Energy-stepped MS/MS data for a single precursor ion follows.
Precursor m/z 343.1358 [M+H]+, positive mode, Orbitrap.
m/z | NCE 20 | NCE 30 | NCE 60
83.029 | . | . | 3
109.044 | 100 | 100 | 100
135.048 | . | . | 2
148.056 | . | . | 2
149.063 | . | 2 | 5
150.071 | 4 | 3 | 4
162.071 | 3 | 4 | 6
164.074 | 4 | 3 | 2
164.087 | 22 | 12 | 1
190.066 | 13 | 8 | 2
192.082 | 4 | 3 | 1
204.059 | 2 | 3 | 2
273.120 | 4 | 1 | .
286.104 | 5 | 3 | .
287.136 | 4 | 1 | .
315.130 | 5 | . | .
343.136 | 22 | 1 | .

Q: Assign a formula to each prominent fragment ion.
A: 109.044 C7H6F+
Q: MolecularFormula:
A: C18H16F2N4O
Q: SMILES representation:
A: n1(-c2cc(F)ccc2C)nnc(C(=O)NCc2ccccc2F)c1C
